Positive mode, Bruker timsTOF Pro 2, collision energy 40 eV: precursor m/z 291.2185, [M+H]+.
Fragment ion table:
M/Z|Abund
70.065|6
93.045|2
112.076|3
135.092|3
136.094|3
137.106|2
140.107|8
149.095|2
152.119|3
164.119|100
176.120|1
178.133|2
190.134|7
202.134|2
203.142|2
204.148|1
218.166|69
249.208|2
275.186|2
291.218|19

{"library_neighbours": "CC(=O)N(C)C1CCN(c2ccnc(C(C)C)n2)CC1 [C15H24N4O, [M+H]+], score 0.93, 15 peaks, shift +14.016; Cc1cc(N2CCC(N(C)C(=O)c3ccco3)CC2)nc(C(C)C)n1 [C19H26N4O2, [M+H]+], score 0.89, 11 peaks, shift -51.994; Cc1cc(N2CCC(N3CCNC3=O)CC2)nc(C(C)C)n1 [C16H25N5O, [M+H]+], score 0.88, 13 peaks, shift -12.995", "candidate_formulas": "C16H26N4O (+1.9 ppm), C13H27FN4O2 (-2.0 ppm), C16H34S2 (+3.6 ppm), C15H31ClN2O (-4.4 ppm), C15H30O5 (+6.5 ppm); 8 CHNOPSFCl formulas within 10 ppm", "formula": "C16H26N4O", "precursor_ion": "C16H27N4O+", "fragments": "218.166 C13H20N3+, 190.134 C11H16N3+, 164.119 C9H14N3+, 140.107 C8H14NO+, 135.092 C8H11N2+, 70.065 C4H8N+", "rdbe": "6", "smiles": "CC(=O)N(C)C1CCN(c2cc(C)nc(C(C)C)n2)CC1"}
